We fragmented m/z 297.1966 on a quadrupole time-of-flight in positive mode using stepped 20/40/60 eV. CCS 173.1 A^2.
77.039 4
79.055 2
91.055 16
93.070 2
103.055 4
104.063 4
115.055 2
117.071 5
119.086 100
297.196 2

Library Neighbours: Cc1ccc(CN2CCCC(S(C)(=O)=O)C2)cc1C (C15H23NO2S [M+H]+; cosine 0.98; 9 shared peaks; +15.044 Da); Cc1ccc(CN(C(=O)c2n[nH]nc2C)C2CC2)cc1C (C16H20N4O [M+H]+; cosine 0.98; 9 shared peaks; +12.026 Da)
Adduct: [M+H]+
Neutral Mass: 296.1889
Formula: C19H24N2O
Fragments: 119.086 C9H11+; 117.071 C9H9+; 104.063 C8H8+; 91.055 C7H7+; 77.039 C6H5+
Rdbe: 9
Smiles: CC(=O)Nc1ccc(CCNCc2c(C)cccc2C)cc1
